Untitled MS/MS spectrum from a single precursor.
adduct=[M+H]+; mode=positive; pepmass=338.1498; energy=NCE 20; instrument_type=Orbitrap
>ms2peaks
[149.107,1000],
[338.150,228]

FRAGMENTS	149.107 C9H13N2+
FORMULA	C19H19N3O3
GROUPS	amide; benzene ring; pyrazole
SMILES	Cn1nc(CNC(=O)c2cc(=O)c3ccccc3o2)c2c1CCCC2
